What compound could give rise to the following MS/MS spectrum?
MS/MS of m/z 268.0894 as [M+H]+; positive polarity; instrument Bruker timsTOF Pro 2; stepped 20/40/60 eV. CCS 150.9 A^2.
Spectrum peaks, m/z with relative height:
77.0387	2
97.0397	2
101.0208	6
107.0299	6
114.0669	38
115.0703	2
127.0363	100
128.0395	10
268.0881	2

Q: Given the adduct [M+H]+, what is the neutral mass? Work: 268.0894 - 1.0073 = 267.0821 Da.
Taking C12H11F2N3O2 from the 20 candidates at 10 ppm (+0.7 ppm error, RDBE 8).
Annotated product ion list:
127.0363 C7H5F2+, loss of C5H7N3O2
114.0669 C4H8N3O+, loss of C8H4F2O
Pretty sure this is CC(NC(=O)Cc1c(F)cccc1F)c1ncon1 - formula checks out as C12H11F2N3O2.
